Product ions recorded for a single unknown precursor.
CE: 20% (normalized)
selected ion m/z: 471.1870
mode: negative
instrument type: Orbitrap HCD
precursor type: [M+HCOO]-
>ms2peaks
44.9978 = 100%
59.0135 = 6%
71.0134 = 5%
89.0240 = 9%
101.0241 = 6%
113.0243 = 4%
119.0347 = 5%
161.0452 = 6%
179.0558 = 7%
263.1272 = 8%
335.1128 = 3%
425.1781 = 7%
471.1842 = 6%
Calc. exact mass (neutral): 426.1890. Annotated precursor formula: C22H31O11-. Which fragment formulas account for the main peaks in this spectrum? 263.1272 C15H19O4-, 179.0558 C6H11O6-, 89.0240 C3H5O3-, 59.0135 C2H3O2-, 44.9978 CHO2-. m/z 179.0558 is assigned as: C6H11O6-. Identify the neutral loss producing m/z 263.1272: C7H12O7. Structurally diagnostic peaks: 113.0243 = hexuronic-acid or hexose ring fragment, 59.0135 = acetate or sugar cross-ring ion. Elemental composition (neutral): C21H30O9. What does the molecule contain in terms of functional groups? lactone, alcohol, glycoside. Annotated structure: C12CCC(C)(O)C3CC(OC4OC(CO)C(O)C(O)C4O)C(=C)C3C1OC(=O)C2=C.
